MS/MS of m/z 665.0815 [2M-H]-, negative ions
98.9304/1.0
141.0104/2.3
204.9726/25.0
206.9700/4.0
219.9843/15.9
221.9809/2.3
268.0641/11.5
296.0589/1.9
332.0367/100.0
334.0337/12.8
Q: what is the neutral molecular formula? C13H16ClNO5S. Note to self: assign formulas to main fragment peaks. 332.0367 C13H15ClNO5S-; 219.9843 C7H7ClNO3S-; 204.9726 C7H6ClO3S-. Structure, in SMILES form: C=C(C)CC(NS(=O)(=O)c1ccc(OC)cc1Cl)C(=O)O. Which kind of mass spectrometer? Bruker timsTOF Pro 2. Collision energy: 20/40/60 eV combined. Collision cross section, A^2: 229.4.
